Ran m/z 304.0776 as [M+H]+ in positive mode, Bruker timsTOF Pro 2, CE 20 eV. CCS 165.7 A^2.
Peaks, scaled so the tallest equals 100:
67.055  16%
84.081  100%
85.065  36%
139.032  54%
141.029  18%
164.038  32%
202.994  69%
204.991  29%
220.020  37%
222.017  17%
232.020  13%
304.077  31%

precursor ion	C13H19ClNO3S+
fragments	232.020 C9H11ClNO2S+; 220.020 C8H11ClNO2S+; 202.994 C8H8ClO2S+; 164.038 C5H10NO3S+; 139.032 C8H8Cl+; 85.065 C5H9O+; 84.081 C5H10N+; 67.055 C5H7+
formula	C13H18ClNO3S
smiles	c1c(C)c(S(=O)(=O)NCC2CCCO2)cc(C)c1Cl
